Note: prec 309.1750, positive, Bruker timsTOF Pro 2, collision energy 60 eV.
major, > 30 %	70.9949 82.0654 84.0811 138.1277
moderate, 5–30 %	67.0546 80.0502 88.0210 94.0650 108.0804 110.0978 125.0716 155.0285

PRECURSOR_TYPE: [M+H]+. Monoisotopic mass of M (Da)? 308.1671. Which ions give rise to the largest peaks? 155.0285 C6H7N2OS+; 138.1277 C9H16N+; 84.0811 C5H10N+; 82.0654 C5H8N+; 80.0502 C5H6N+. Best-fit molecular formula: C15H24N4OS. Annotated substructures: tertiary amine; urea; piperidine; thiazole. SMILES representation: N(C(=O)Nc1sc(C)nc1C)C1CCN(CC(=C)C)CC1. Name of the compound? 3-(2,4-dimethyl-1,3-thiazol-5-yl)-1-[1-(2-methylprop-2-en-1-yl)piperidin-4-yl]urea.
